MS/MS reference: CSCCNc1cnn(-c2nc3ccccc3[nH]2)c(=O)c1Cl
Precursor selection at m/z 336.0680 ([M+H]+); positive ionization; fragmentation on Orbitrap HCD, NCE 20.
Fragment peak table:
ABUNDANT [over 30%]: 336.0680 | LESS ABUNDANT [5 to 30%]: 75.0260 | LOW ABUNDANCE [up to 5%]: 285.0681, 300.0915
